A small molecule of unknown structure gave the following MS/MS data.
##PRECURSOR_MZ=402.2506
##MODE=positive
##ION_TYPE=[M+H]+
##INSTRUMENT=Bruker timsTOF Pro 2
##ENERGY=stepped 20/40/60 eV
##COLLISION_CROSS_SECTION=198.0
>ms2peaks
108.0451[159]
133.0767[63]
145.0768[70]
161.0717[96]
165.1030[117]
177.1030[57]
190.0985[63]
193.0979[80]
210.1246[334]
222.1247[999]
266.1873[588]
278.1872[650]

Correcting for [M+H]+, the parent compound comes out at 402.2506 - 1.0073 = 401.2433 Da.
Accurate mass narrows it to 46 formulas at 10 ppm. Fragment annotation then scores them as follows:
C21H31N5O3 +1.6 ppm, 100%
C15H32N9O2P +4.2 ppm, 100%
C16H29F2N9O -7.5 ppm, 100%
C19H30F3N5O +7.7 ppm, 100%
Equal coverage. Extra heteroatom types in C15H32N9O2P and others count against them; C21H31N5O3 stands (+1.6 ppm, RDBE 9).
Explaining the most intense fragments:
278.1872 C15H24N3O2+, loss of C6H8N2O
266.1873 C14H24N3O2+, loss of C7H8N2O
222.1247 C11H16N3O2+, loss of C10H16N2O
210.1246 C10H16N3O2+, loss of C11H16N2O
108.0451 C6H6NO+, loss of C15H26N4O2
Fragments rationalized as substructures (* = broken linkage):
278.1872 *CC1CC(=O)N(C(C)(C)C)C1c1cnn(CCOC)c1
266.1873 *C1CC(=O)N(C(C)(C)C)C1c1cnn(CCOC)c1
222.1247 *CC1CC(=O)N(*)C1c1cnn(CCOC)c1
210.1246 *C1CC(=O)N(*)C1c1cnn(CCOC)c1
Final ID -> COCCn1cc(C2C(CNC(=O)c3cccn3C)CC(=O)N2C(C)(C)C)cn1 | C21H31N5O3
